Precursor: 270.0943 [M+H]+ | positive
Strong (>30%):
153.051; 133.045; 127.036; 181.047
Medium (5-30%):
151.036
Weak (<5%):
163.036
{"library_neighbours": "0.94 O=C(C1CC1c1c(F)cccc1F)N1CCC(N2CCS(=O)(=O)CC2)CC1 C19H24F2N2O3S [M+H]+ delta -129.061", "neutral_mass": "269.0863", "formula": "C13H13F2NO3", "fragments": "181.047 C10H7F2O+, 153.051 C9H7F2+, 151.036 C9H5F2+, 133.045 C9H6F+, 127.036 C7H5F2+", "rdbe": "7", "smiles": "c1c(F)ccc(F)c1C1CC1C(=O)NCCC(=O)O", "instrument": "Bruker timsTOF Pro 2", "collision_energy": "40 eV", "ccs": "159.9"}
